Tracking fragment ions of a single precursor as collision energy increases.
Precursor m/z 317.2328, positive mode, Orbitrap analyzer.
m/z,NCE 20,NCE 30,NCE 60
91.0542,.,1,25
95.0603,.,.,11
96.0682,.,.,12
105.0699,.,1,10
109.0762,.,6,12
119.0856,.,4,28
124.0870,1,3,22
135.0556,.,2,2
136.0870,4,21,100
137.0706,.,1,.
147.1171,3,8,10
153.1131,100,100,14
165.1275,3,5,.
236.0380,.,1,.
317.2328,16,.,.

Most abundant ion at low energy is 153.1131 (C7H13N4+); at high energy it is 136.0870 (C7H10N3+).
Question: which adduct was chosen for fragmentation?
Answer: [M+H]+
Question: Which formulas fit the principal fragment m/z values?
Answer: 153.1131 C7H13N4+, 147.1171 C11H15+, 136.0870 C7H10N3+, 124.0870 C6H10N3+, 119.0856 C9H11+
Question: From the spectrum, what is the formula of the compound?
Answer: C18H28N4O
Question: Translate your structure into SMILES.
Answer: Cn1nc(C2CC2)nc1CNC1(CO)C2CC3CC(C2)CC1C3
